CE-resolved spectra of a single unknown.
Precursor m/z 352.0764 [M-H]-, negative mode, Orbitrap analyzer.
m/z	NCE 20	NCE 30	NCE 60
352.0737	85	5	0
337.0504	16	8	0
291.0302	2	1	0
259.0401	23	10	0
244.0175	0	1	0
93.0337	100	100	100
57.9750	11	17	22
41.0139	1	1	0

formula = C18H15N3O3S
smiles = COc1ccc(O)c(-c2csc3nc(COc4ccccc4)nn23)c1
